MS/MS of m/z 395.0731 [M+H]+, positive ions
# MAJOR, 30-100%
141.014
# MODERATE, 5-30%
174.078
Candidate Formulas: C10H20Cl2N4O8 (0.0 ppm), C15H12F2N6O3S (-0.4 ppm), C12H19ClN6O3S2 (+2.4 ppm), C14H16F2N2O7S (+3.0 ppm); 108 CHNOPSFCl formulas within 5 ppm
Formula: C15H12F2N6O3S
Rdbe: 12
Class: Benzenoids > Benzene and substituted derivatives > Benzenesulfonamides
Groups: aniline nitrogen; sulfonamide; benzene ring; aryl fluoride
Smiles: Nc1nc(Nc2ccc(S(N)(=O)=O)cc2)nn1C(=O)c1c(F)cccc1F
Instrument: Orbitrap ID-X
Collision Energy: NCE 30%
